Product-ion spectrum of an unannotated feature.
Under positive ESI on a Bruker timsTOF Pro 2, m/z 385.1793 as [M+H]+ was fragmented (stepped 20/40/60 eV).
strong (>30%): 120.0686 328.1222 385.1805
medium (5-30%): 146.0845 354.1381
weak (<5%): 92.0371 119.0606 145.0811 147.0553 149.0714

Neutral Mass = 384.1717
Precursor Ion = C21H26ClN4O+
Fragments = 354.1381 C20H21ClN3O+, 328.1222 C18H19ClN3O+, 149.0714 C8H9N2O+, 146.0845 C9H10N2+, 120.0686 C7H8N2+
Neutral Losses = CH5N (methylamine) to 354.1381
Formula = C21H25ClN4O
Rdbe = 11
Groups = amide; tertiary amine; aniline nitrogen; benzene ring; pyridine; piperazine; aryl chloride
Smiles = CN1CCN(c2cc(C(=O)N3CC(C)(C)c4c(Cl)cccc43)ccn2)CC1
